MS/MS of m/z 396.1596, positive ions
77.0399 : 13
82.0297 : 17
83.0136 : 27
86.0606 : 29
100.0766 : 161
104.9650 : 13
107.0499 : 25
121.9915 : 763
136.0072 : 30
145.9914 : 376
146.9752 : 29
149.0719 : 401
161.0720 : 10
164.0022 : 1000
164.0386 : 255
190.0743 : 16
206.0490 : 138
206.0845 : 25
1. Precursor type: [M+H]+
2. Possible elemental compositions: C15H23F6NO4 (-2.0 ppm), C18H25N3O5S (+2.1 ppm), C13H26ClF4N5S (-2.6 ppm), C12H23F5N5O2P (+3.5 ppm), C15H21N7O6 (-7.6 ppm); 115 CHNOPSFCl formulas within 10 ppm
3. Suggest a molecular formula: C18H25N3O5S
4. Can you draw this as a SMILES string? COc1cccc(-c2noc(CS(=O)(=O)CC(=O)N(C(C)C)C(C)C)n2)c1
5. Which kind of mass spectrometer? Bruker timsTOF Pro 2
6. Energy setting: 40 eV
7. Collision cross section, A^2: 189.6
